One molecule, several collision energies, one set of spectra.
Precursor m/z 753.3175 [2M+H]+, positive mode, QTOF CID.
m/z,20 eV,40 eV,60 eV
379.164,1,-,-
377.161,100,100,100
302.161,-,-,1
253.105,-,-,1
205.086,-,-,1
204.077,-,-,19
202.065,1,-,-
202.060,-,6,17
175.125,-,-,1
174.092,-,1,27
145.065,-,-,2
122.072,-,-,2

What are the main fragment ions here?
377.161 C21H21N4O3+; 204.077 C10H10N3O2+; 202.060 C10H8N3O2+; 174.092 C11H12NO+
Molecular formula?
C21H20N4O3
What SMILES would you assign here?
Cn1cc(-n2cc(C(=O)N3Cc4ccc(O)cc4C4(CC4)C3)ccc2=O)cn1
